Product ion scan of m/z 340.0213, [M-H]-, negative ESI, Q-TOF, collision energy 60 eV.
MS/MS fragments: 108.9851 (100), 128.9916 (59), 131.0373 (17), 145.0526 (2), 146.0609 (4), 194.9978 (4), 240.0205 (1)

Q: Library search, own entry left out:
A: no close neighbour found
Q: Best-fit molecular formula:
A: C15H13ClFNO3S
Q: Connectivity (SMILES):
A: CS(=O)(=O)Cc1cccc(NC(=O)c2ccc(Cl)cc2F)c1
Q: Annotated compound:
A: 4-chloro-2-fluoro-N-[3-(methanesulfonylmethyl)phenyl]benzamide
